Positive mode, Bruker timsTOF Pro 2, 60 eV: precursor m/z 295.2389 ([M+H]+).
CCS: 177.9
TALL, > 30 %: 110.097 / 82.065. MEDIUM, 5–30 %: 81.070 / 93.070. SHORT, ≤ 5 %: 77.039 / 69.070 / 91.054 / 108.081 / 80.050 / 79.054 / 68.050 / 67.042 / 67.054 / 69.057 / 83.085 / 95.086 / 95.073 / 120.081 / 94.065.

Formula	C17H30N2O2
Groups	amide, secondary amine, pyrrolidine
Smiles	CC(C)(CNC(=O)C12CCCC1NCC2)C1CCOCC1
